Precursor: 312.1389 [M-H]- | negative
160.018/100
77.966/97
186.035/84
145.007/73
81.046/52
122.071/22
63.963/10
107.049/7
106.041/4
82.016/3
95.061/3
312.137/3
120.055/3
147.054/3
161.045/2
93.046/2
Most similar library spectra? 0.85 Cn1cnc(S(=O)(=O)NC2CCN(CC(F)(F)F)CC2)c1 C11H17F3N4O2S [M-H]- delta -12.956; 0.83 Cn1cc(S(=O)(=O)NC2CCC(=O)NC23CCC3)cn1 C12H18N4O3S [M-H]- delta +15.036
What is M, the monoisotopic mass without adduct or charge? 313.1460
Candidate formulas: C14H23N3O3S (+0.5 ppm), C22H19NO (-1.6 ppm), C11H25Cl2N5O (+8.2 ppm); 33 CHNOPSFCl formulas within 10 ppm
What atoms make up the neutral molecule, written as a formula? C14H23N3O3S
Q: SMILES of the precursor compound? Cn1nccc1S(=O)(=O)NC1CCOC2(CCCCC2)C1
Which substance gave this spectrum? 1-methyl-N-{1-oxaspiro[5.5]undecan-4-yl}-1H-pyrazole-5-sulfonamide
Instrument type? Bruker timsTOF Pro 2
Which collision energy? 60 eV
CCS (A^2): 173.0
